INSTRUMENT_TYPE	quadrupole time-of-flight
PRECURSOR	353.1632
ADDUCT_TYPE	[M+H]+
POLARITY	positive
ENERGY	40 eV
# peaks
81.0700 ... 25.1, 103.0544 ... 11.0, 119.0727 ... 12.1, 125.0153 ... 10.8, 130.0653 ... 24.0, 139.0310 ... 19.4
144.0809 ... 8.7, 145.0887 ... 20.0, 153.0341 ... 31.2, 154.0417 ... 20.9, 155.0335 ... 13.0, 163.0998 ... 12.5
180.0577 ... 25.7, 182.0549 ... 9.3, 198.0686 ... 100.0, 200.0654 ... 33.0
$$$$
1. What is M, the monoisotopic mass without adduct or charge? 352.1554
2. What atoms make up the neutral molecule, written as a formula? C18H25ClN2O3
3. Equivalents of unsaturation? 7
4. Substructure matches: methoxy, urea, benzene ring, morpholine, aryl chloride
5. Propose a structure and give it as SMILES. COC1CCC(NC(=O)N2CCOC(c3ccc(Cl)cc3)C2)CC1
6. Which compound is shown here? 2-(4-chlorophenyl)-N-(4-methoxycyclohexyl)morpholine-4-carboxamide
